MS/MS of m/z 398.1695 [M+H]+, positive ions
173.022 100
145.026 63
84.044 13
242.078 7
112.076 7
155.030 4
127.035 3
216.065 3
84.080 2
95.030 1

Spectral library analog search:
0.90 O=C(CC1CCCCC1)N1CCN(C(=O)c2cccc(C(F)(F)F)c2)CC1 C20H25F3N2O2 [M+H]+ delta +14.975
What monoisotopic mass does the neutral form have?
397.1613
Candidate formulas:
C21H26ClF2NO2 (+0.5 ppm), C19H22F3N3O3 (+2.3 ppm), C18H33Cl2NO2S (+3.3 ppm), C22H19N7O (-7.3 ppm); 108 CHNOPSFCl formulas within 10 ppm
What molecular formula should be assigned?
C19H22F3N3O3
Groups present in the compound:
amide; lactam; benzene ring; piperazine; trifluoromethyl
Connectivity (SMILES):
CCN1CC(C(=O)N2CCN(C(=O)c3cccc(C(F)(F)F)c3)CC2)CC1=O
MS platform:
Bruker timsTOF Pro 2
Collision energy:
60 eV
CCS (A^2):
178.8
